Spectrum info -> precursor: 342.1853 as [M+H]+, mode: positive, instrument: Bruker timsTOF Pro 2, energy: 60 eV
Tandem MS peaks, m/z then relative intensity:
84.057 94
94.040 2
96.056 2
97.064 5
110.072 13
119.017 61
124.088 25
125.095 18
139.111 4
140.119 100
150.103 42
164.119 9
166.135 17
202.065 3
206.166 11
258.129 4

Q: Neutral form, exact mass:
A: 341.1773
Q: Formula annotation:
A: C16H27N3O3S
Q: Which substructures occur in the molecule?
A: amide; pyrazole
Q: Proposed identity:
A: N-[3-tert-butyl-1-(1,1-dioxo-1lambda6-thiolan-3-yl)-1H-pyrazol-5-yl]-3-methylbutanamide
Q: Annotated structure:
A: CC(C)CC(=O)Nc1cc(C(C)(C)C)nn1C1CCS(=O)(=O)C1
